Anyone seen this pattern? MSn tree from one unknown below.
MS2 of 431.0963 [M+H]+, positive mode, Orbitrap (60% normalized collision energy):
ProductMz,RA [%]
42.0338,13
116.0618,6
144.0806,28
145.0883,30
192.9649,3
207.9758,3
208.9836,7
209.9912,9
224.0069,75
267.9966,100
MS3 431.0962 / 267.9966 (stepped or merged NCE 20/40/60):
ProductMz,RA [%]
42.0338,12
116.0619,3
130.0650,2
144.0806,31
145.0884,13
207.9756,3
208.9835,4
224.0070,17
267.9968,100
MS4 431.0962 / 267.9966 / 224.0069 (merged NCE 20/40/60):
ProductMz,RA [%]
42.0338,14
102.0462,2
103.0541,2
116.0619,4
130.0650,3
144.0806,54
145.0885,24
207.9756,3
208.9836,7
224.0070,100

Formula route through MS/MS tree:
C21H24BrN2O3+, minus C10H13NO gives C11H11BrNO2+, minus CO2 gives C10H11BrN+
Q: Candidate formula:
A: C21H23BrN2O3
Q: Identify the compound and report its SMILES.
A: COC(=O)N1CCc2ccc(Br)cc2C1C(=O)Nc1c(C)cc(C)cc1C
